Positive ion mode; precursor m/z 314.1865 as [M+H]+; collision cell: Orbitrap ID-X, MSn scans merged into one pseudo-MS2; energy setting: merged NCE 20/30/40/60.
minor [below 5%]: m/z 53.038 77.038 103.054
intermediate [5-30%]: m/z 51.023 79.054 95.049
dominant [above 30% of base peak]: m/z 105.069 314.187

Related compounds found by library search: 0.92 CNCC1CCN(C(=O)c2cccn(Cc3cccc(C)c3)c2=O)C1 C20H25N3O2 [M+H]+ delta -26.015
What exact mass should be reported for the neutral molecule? 313.1790
Formula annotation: C18H23N3O2
Composition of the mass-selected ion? C18H24N3O2+
Note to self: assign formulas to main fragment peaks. 105.069 C8H9+, 79.054 C6H7+, 51.023 C4H3+
Connectivity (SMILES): Cc1ccccc1Cn1nc(C)c(NC(=O)C2CCCO2)c1C
